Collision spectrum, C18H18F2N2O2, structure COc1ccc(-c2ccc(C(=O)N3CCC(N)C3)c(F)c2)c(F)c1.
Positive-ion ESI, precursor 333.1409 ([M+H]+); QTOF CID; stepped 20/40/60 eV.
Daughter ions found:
247.058 (100, C14H9F2O2+), 333.141 (23, C18H19F2N2O2+), 204.039 (22, C12H6F2O+), 176.044 (20, C11H6F2+), 188.044 (7, C12H6F2+), 219.062 (7, C13H9F2O+), 175.036 (6, C11H5F2+), 232.034 (5, C13H6F2O2+)
